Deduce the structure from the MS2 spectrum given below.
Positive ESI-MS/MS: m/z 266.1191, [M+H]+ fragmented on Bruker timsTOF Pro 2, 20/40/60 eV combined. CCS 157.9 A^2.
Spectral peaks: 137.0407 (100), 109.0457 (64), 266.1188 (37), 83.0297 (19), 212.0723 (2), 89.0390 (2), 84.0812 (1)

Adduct [M+H]+ -> M = 266.1191 - 1.0073 = 265.1118 Da
Elemental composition C14H16FNO3 (+1.5 ppm, RDBE 7), picked from 17 formulas within 10 ppm.
Reading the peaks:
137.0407 C8H6FO+, loss of C6H11NO2
109.0457 C7H6F+, loss of C7H11NO3; fluorobenzyl
Putative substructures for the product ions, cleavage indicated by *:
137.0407 *C(=O)c1ccc(C)c(F)c1
109.0457 *c1ccc(C)c(F)c1
Record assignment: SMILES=Cc1ccc(C(=O)N(CC(=O)O)CC2CC2)cc1F; formula=C14H16FNO3
